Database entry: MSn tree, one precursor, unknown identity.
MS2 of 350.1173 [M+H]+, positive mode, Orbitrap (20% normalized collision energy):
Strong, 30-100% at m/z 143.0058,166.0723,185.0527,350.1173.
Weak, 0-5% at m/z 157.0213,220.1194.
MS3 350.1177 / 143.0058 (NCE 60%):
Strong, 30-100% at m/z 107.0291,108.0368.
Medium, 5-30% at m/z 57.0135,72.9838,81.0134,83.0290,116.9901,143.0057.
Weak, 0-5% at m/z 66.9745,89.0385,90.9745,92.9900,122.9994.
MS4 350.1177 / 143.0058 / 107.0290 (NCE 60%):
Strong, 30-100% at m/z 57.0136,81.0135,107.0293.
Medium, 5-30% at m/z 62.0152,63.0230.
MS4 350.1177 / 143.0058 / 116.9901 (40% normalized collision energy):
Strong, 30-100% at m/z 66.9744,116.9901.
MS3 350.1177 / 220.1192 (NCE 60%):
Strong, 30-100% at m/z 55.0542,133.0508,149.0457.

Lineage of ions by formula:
C16H18ClFN5O+, minus C9H13N5O gives C7H5ClF+, minus ClH gives C7H4F+
C16H18ClFN5O+, minus C9H13N5O gives C7H5ClF+, minus C2H2 gives C5H3ClF+
C16H18ClFN5O+, minus C6H4ClF gives C10H14N5O+
Q: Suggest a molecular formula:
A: C16H17ClFN5O
Q: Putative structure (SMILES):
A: CC(C)C(Nc1nc2c(cnn2C)c(=O)[nH]1)c1ccc(Cl)cc1F
